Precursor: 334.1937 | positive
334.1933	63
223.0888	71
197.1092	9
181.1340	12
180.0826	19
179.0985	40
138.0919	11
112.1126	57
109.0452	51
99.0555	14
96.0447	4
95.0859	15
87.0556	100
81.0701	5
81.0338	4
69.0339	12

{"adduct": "[M+H]+", "candidate_formulas": "C8H25F2N9OS (-2.0 ppm), C12H26F3N3O4 (-3.4 ppm), C18H24FN3O2 (+3.5 ppm), C15H28FN3O2S (-6.6 ppm), C11H21F2N9O (+8.1 ppm); 27 CHNOPSFCl formulas within 10 ppm", "formula": "C18H24FN3O2", "fragments": "223.0888 C11H12FN2O2+, 180.0826 C10H11FNO+, 179.0985 C10H12FN2+, 112.1126 C7H14N+, 109.0452 C7H6F+, 99.0555 C4H7N2O+, 95.0859 C7H11+, 87.0556 C3H7N2O+", "diagnostic_ions": "109.0452 = fluorobenzyl", "smiles": "CC1(C)C2CN(C(=O)NCCNC(=O)Cc3cccc(F)c3)CC21", "name": "N-[2-({6,6-dimethyl-3-azabicyclo[3.1.0]hexane-3-carbonyl}amino)ethyl]-2-(3-fluorophenyl)acetamide", "instrument": "Bruker timsTOF Pro 2", "collision_energy": "stepped 20/40/60 eV", "ccs": "187.3"}
